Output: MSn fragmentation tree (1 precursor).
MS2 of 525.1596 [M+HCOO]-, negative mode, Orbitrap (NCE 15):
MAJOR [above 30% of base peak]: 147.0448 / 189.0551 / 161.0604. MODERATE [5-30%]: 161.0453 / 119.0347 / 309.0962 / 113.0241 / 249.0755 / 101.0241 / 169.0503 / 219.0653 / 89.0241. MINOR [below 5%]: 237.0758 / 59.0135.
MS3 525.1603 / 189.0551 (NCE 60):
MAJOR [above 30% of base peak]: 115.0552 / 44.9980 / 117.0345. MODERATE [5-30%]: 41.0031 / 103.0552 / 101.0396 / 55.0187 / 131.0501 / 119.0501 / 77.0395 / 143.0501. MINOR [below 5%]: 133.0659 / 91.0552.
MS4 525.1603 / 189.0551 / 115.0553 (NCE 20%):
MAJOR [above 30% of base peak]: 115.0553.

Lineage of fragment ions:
C24H29O13-, minus C13H20O10 gives C11H9O3-, minus C2H2O3 gives C9H7-
Formula: C23H28O11
Smiles: COC(=O)C1=CC(O)C(O)C(OC2OC(COC(=O)C=Cc3ccccc3)C(O)C(O)C2O)C1
